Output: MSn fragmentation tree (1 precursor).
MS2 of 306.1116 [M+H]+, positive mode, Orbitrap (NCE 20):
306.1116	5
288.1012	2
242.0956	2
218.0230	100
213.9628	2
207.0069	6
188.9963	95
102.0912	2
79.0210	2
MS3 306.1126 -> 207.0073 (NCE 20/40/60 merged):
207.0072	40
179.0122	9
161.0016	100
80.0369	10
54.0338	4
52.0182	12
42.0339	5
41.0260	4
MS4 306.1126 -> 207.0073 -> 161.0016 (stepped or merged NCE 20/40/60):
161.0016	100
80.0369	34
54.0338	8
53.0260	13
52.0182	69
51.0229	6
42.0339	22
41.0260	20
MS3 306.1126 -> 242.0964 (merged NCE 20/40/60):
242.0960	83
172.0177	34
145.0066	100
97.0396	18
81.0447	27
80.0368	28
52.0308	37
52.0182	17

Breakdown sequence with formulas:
C11H20N3O5S+ -(CH4O3)-> C10H16N3O2S+
FORMULA	C11H19N3O5S
SMILES	CC(C)C(C)(O)CNS(=O)(=O)c1cnn(CC(=O)O)c1
